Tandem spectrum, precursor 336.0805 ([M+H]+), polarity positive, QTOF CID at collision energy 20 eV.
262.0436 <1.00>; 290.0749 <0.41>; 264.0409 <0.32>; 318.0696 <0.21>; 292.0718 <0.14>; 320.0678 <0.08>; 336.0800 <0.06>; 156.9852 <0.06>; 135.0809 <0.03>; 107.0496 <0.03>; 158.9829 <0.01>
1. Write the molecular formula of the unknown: C17H15ClFNO3
2. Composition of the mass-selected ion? C17H16ClFNO3+
3. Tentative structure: CC(Cc1ccc(NC(=O)c2ccc(Cl)cc2F)cc1)C(=O)O
